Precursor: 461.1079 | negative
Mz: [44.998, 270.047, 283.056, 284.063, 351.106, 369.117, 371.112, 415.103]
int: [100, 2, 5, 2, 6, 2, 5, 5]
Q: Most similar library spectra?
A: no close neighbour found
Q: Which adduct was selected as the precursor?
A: [M+HCOO]-
Q: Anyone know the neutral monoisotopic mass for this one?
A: 416.1096
Q: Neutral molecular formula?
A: C20H15F3N4O3
Q: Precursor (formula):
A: C21H16F3N4O5-
Q: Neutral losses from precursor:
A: CH2O2 (formic acid from the adduct) to 415.103
Q: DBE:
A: 14
Q: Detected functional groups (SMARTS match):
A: carboxylic acid; primary amine; benzene ring; pyridine; piperidine; pyrrolidine; aryl fluoride
Q: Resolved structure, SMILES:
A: NC1C2CN(c3nc4c(cc3F)c(=O)c(C(=O)O)cn4-c3ccc(F)cc3F)CC12
Q: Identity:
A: Trovafloxacin
Q: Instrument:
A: Orbitrap ID-X
Q: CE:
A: stepped or merged NCE 15/20/60
